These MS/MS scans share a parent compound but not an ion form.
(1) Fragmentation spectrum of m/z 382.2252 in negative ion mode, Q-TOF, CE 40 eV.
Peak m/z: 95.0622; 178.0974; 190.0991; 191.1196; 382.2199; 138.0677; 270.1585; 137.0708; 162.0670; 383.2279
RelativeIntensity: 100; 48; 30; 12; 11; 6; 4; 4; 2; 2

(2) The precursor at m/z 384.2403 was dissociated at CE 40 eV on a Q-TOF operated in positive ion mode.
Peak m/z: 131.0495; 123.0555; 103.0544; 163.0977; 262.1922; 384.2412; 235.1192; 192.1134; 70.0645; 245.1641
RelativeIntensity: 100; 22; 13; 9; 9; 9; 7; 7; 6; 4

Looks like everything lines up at 383.2325 from 382.2252 as [M-H]-; 383.2330 from 384.2403 as [M+H]+ neutral.
Question: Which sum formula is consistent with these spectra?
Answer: C21H29N5O2
Question: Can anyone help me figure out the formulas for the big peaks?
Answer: from the [M+H]+ precursor, 262.1922 C15H24N3O+, 163.0977 C8H11N4+, 131.0495 C9H7O+, 123.0555 C6H7N2O+, 103.0544 C8H7+
Question: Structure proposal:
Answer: C(CN(C)C)c1ccc(C(=O)N2CCC(NC(=O)c3cc(CC)n[nH]3)C2)cc1
